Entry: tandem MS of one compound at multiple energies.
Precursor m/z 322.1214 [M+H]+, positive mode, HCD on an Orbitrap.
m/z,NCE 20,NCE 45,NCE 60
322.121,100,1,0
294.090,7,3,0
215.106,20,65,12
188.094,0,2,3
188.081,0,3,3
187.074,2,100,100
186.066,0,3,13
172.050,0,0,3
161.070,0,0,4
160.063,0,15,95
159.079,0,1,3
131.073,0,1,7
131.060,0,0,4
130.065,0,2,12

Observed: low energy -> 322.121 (C15H20N3O3S+) base peak; high energy -> 187.074 (C10H9N3O+) base peak.
Key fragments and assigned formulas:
187.074 C10H9N3O+; 186.066 C10H8N3O+
Molecular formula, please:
C15H19N3O3S
Structure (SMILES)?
CCCS(=O)(=O)Nc1cccc(-c2ccc(OCC)nn2)c1
